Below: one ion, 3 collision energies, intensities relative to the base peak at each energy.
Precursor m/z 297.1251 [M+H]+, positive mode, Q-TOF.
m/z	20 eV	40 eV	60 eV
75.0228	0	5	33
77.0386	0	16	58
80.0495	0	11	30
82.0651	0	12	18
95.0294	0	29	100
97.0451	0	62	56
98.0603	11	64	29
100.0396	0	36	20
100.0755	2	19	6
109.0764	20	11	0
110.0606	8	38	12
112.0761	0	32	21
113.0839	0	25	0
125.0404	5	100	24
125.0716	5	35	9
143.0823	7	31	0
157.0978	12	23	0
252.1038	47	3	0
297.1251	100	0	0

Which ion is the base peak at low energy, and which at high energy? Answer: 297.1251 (C14H18FN2O4+) and 95.0294 (C6H4F+), respectively.
1. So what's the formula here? C14H17FN2O4
2. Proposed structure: NC(=O)C1(O)CCN(C(=O)COc2ccccc2F)CC1
